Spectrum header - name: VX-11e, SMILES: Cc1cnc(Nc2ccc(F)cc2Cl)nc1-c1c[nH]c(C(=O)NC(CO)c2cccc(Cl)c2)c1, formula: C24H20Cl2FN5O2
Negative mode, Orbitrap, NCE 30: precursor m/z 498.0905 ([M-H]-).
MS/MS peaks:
480.0779 [100%] "C24H17Cl2FN5O-"
468.0779 [85%] "C23H17Cl2FN5O-"
432.1017 [8%] "C23H16ClFN5O-"
301.0633 [5%]
498.0919 [4%]
